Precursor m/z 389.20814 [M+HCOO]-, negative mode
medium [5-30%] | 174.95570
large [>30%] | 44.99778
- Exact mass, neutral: 344.2100
- Neutral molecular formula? C20H28N2O3
- What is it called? 4-[(1-CYCLOPROPANECARBONYLPIPERIDIN-3-YL)METHOXY]-N-(PROPAN-2-YL)BENZAMIDE
- SMILES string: CC(C)NC(=O)c1ccc(OCC2CCCN(C(=O)C3CC3)C2)cc1
- MS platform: Orbitrap ID-X
- Energy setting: NCE 15/20/60 merged
